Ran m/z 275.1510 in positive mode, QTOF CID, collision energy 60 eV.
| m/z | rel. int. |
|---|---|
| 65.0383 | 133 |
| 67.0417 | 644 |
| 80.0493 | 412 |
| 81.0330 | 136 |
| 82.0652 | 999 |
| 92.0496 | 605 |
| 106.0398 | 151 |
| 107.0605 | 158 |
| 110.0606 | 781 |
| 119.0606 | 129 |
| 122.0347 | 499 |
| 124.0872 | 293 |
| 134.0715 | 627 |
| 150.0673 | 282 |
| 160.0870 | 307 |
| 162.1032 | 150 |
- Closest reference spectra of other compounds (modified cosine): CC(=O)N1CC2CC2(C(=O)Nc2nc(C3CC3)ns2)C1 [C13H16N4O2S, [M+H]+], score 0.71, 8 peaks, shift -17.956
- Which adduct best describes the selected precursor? [M+H]+
- Neutral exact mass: 274.1430
- What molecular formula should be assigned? C14H18N4O2
- Resolved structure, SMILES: C1CCn2nc(NC(=O)C34CC3CN(C(C)=O)C4)cc21
